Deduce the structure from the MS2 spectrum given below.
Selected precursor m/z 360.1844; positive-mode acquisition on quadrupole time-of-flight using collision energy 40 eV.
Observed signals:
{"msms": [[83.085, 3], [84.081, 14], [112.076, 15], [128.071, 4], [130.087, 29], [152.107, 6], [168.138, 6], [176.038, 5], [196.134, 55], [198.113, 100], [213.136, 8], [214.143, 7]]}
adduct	[M+H]+
formula	C17H29NO5S
smiles	CC(C)C(C(=O)N1CCC(C)(C(=O)O)C1)S(=O)(=O)C1CCCCC1
name	1-[2-(cyclohexanesulfonyl)-3-methylbutanoyl]-3-methylpyrrolidine-3-carboxylic acid
